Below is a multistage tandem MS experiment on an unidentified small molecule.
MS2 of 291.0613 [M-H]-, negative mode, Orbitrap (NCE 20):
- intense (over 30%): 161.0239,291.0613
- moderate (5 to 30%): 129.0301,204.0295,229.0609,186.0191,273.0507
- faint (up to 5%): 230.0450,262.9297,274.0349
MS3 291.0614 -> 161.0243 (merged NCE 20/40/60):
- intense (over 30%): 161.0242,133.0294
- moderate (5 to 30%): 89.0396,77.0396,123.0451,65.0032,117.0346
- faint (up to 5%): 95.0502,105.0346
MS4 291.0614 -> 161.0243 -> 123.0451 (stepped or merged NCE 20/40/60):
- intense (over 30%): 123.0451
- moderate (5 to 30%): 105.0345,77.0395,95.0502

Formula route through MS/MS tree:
C13H11N2O6- -(C4H6N2O3)-> C9H5O3-
Formula: C13H12N2O6
Smiles: c1(=O)oc2cc(O)ccc2cc1C(=O)NCC(N)C(=O)O
Name: HADA
